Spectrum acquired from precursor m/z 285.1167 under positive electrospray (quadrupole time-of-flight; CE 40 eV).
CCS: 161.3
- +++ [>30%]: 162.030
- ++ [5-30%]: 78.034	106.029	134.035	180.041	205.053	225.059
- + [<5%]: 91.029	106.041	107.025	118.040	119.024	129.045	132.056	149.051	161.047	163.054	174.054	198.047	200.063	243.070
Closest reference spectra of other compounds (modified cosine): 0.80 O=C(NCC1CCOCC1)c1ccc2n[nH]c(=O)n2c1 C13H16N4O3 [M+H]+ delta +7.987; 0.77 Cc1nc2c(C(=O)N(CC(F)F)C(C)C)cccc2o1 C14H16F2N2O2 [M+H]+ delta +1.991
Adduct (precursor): [M+H]+
Which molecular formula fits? C12H14F2N4O2
Assigned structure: c1ccc(C(=O)N(CC(F)F)C(C)C)c2n[nH]c(=O)n12
